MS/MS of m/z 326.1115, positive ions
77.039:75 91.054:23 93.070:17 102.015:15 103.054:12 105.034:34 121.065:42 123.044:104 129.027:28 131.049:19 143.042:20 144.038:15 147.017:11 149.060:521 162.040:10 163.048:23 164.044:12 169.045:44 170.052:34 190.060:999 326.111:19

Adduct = [M+H]+
Neutral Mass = 325.1038
Formula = C15H14F3N3O2
Fragments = 190.060 C7H7F3N3+, 170.052 C7H6F2N3+, 149.060 C9H9O2+, 123.044 C7H7O2+, 121.065 C8H9O+, 105.034 C7H5O+, 77.039 C6H5+
Diagnostic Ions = 91.054 = benzyl/tropylium, 77.039 = phenyl
Smiles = CN(Cc1ccc2c(c1)OCCO2)c1nccc(C(F)(F)F)n1
Instrument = Bruker timsTOF Pro 2
Collision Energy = stepped 20/40/60 eV
Ccs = 168.7
